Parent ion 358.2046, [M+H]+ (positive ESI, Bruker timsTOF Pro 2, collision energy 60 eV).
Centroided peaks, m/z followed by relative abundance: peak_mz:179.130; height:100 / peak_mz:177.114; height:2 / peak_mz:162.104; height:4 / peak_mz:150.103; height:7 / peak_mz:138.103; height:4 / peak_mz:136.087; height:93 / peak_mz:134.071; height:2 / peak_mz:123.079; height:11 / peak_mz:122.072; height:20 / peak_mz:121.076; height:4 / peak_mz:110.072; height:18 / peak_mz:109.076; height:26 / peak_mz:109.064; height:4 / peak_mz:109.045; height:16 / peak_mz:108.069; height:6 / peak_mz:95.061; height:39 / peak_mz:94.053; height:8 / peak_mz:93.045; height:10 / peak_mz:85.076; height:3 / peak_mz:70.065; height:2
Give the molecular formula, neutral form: C19H24FN5O
Annotation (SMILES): Cc1nccc(N2CCN(C(=O)NC(C)Cc3ccccc3F)CC2)n1
